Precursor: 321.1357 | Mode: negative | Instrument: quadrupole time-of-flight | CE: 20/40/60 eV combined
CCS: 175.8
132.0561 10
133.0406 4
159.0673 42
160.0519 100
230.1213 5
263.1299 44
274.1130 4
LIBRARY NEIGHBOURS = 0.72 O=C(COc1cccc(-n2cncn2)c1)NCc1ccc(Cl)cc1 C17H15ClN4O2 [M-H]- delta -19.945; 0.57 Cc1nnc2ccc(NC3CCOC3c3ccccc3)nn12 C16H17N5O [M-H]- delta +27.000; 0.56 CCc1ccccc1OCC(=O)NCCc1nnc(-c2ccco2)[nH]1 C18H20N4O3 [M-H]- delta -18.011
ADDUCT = [M-H]-
FORMULA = C18H18N4O2
FRAGMENTS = 263.1299 C16H15N4-; 160.0519 C8H6N3O-; 132.0561 C7H6N3-
NAME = N-[(2-methylphenyl)methyl]-2-[3-(1H-1,2,4-triazol-1-yl)phenoxy]acetamide
SMILES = Cc1ccccc1CNC(=O)COc1cccc(-n2cncn2)c1
